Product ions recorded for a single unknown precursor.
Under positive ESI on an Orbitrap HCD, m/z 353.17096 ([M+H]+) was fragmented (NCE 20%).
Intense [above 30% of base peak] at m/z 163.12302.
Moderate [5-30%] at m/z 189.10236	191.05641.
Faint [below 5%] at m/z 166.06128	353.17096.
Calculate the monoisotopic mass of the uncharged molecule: 352.1648. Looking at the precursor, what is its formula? C18H21N6O2+. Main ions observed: 191.05641 C8H7N4O2+; 189.10236 C11H13N2O+; 163.12302 C10H15N2+. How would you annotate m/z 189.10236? C11H13N2O+. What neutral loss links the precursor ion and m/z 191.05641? C10H14N2. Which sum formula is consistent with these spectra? C18H20N6O2. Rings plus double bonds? 12. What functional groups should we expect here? urea, pyridine, piperidine, furan. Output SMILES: O=C(NCc1nc(-c2ccco2)n[nH]1)N1CCC(c2ccccn2)CC1.
